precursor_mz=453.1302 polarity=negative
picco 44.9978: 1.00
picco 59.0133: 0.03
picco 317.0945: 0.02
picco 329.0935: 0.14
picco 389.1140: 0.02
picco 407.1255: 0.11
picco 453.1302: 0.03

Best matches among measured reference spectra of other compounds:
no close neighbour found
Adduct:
[M+HCOO]-
MONOISOTOPIC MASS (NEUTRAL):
408.1340
State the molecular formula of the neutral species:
C21H25ClO6
Compound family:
Organic oxygen compounds > Organooxygen compounds > Carbohydrates and carbohydrate conjugates
Name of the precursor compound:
Dapagliflozin
2D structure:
c1(OCC)ccc(Cc2cc(C3OC(CO)C(O)C(O)C3O)ccc2Cl)cc1
Instrument:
Orbitrap ID-X
Energy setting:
20% (normalized)
